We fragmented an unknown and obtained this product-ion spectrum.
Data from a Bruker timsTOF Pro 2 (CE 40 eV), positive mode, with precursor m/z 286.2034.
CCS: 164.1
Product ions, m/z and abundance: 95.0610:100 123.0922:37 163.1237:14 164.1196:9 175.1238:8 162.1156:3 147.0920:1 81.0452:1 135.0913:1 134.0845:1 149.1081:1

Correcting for [M+H]+, the parent compound comes out at 286.2034 - 1.0073 = 285.1961 Da.
Even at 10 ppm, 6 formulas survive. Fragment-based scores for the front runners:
C13H24FN5O -1.3 ppm, 89%
C16H23N5 +2.7 ppm, 94%
C15H28ClN3 -3.7 ppm, 79%
C15H27NO4 +7.4 ppm, 0%
C13H27N5S -9.1 ppm, 89%
Most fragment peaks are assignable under C16H23N5, so it is kept (+2.7 ppm, RDBE 8).
Interpreting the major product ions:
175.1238 C11H15N2+, loss of C5H9N3
164.1196 C9H14N3+, loss of C7H10N2
163.1237 C10H15N2+, loss of C6H9N3
123.0922 C7H11N2+, loss of C9H13N3
95.0610 C5H7N2+, loss of C11H17N3
Substructures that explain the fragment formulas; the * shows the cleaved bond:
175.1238 *CCCC(*)c1nc2c([nH]1)CCCC2
164.1196 *C1CCCN1Cc1ccnn1C
163.1237 *CCC(*)c1nc2c([nH]1)CCCC2
123.0922 *c1nc2c([nH]1)CCCC2
Match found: C16H23N5 / Cn1nccc1CN1CCCC1c1nc2c([nH]1)CCCC2
